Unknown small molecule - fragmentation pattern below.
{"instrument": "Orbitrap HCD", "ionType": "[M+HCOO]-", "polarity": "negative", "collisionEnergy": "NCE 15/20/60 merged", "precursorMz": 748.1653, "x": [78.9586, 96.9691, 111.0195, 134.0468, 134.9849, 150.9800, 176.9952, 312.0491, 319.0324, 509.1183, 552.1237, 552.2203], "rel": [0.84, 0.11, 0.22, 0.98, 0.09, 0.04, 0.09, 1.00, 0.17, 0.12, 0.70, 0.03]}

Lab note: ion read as [M+HCOO]-, so M = 748.1653 - 44.9982 = 703.1671 Da.
Of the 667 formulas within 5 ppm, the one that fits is C25H34N7O13PS (-0.3 ppm, RDBE 13).
Given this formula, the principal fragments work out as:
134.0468 C5H4N5-, loss of C21H31N2O15PS; deprotonated adenine
111.0195 C4H3N2O2-, loss of C22H32N5O13PS
96.9691 H2O4P-, loss of C26H33N7O11S; dihydrogen phosphate
78.9586 O3P-, loss of C26H35N7O12S; metaphosphate
Cleaved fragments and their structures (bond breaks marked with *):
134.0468 *n1cnc2c(N)ncnc21
111.0195 *n1ccc(=O)[nH]c1=O
We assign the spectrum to Inarigivir soproxil, formula C25H34N7O13PS, SMILES COC1C(OP(=O)(OCC2OC(n3cnc4c(N)ncnc43)CC2O)SCOC(=O)OC(C)C)C(CO)OC1n1ccc(=O)[nH]c1=O.
